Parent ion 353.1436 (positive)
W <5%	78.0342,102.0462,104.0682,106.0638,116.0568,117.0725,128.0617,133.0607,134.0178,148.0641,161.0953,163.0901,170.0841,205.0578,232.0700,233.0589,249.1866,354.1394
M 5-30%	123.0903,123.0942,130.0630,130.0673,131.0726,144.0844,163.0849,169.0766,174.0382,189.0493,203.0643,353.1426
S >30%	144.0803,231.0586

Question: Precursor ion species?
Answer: [M+H]+
Question: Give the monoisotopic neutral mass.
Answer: 352.1358
Question: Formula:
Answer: C19H20N4OS
Question: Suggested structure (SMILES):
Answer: Cc1ccccc1-n1ccnc1SCC(=O)NC(C)c1ccccn1
Question: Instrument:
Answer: Bruker timsTOF Pro 2
Question: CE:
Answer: 20/40/60 eV combined
Question: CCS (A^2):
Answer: 187.9
